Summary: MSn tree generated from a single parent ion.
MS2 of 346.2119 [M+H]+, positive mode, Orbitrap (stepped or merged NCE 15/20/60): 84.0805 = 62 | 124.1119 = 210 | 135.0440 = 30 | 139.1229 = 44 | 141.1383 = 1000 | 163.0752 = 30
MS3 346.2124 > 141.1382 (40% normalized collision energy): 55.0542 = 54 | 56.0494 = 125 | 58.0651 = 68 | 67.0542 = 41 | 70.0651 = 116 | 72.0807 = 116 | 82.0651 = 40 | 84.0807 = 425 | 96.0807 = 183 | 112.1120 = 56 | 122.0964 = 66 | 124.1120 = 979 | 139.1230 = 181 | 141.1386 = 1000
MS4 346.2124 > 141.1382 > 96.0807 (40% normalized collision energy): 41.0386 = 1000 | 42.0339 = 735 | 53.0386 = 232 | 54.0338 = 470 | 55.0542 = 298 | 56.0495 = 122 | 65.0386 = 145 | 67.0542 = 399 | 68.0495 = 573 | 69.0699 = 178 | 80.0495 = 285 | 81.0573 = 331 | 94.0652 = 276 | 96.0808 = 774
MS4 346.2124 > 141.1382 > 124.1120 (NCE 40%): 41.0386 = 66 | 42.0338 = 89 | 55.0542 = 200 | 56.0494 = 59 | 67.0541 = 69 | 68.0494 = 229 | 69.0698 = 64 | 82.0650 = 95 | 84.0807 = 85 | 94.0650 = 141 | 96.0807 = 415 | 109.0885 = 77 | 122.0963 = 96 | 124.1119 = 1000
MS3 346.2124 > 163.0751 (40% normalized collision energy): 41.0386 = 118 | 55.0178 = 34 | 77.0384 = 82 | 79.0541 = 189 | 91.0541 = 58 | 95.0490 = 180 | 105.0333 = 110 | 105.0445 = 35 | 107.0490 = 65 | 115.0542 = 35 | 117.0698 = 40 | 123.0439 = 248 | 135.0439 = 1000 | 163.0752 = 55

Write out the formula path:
C19H28N3O3+ -(C11H11NO3)-> C8H17N2+ -(C2H7N)-> C6H10N+
C19H28N3O3+ -(C11H11NO3)-> C8H17N2+ -(H3N)-> C8H14N+
C19H28N3O3+ -(C9H17N3O)-> C10H11O2+
FORMULA: C19H27N3O3
SMILES: CC1CN2CCCC2CN1C(=O)NCc1ccc2c(c1)OCCCO2
